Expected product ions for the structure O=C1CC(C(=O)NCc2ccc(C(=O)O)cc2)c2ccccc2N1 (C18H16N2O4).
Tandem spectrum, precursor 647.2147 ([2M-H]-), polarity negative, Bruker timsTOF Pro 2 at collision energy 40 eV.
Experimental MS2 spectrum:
146.0602   11 <C9H8NO->; 176.0374   13; 323.1035   100 <C18H15N2O4->
